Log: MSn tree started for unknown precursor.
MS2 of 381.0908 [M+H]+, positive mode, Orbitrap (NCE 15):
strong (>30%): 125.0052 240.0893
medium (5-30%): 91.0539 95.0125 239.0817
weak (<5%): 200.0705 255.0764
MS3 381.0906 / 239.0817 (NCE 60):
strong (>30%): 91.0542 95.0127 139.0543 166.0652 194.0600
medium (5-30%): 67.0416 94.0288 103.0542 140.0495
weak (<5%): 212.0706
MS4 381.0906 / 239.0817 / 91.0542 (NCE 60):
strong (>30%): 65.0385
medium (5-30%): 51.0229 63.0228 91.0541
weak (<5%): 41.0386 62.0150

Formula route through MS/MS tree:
C20H17N2O4S+, minus C6H6O2S gives C14H11N2O2+, minus C7H4N2O2 gives C7H7+
Formula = C20H16N2O4S
Smiles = O=S(=O)(c1ccccc1)c1nc(-c2ccco2)oc1NCc1ccccc1
